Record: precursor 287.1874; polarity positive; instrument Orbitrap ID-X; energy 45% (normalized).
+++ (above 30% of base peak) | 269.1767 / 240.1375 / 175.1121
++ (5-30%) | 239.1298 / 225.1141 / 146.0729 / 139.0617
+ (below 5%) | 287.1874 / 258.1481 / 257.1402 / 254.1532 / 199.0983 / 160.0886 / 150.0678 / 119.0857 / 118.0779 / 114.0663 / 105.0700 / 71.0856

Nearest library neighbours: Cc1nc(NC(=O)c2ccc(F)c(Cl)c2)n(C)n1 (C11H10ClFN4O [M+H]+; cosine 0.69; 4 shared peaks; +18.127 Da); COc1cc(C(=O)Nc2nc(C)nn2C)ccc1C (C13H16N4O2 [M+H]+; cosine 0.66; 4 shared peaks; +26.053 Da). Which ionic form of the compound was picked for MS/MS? [M+H]+. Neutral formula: C16H22N4O. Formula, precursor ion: C16H23N4O+. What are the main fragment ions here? 269.1767 C16H21N4+; 239.1298 C14H15N4+; 175.1121 C12H15O+; 146.0729 C10H10O+; 139.0617 C5H7N4O+. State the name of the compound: N-(1,5-dimethyl-1H-1,2,4-triazol-3-yl)-4-(2-methylbutan-2-yl)benzamide. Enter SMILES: CCC(C)(C)c1ccc(C(=O)Nc2nc(C)n(C)n2)cc1.
